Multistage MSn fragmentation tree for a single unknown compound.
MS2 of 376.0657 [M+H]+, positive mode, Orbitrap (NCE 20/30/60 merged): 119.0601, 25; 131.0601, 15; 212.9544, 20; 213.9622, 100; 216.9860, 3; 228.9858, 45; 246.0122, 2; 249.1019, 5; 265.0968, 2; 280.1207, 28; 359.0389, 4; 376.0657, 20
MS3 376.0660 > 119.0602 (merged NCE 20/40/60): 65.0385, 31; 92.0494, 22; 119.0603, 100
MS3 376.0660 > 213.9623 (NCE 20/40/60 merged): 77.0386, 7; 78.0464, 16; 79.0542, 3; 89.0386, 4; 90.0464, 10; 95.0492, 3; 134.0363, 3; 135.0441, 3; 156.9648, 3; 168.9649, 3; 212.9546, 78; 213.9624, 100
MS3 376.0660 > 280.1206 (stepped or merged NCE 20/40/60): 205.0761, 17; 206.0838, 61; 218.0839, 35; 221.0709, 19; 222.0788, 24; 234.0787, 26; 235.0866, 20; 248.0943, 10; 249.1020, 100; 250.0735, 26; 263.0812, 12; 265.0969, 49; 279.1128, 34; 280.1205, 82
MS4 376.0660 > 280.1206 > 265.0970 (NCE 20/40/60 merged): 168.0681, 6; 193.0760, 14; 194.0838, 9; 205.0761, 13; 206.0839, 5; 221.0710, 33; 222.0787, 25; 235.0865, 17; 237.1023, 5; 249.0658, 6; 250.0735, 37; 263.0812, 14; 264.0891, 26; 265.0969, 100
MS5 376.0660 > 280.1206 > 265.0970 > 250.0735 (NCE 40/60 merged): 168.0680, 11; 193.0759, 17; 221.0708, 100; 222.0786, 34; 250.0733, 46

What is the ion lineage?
C17H19BrN3O2+ -(C10H12BrNO2)-> C7H7N2+
C17H19BrN3O2+ -(C9H12N3)-> C8H7BrO2+
C17H19BrN3O2+ -(BrH3N)-> C17H16N2O2+ -(CH3)-> C16H13N2O2+ -(CH3)-> C15H10N2O2+
FORMULA: C17H18BrN3O2
SMILES: COc1cc(Br)cc(CNCc2nc3ccccc3[nH]2)c1OC
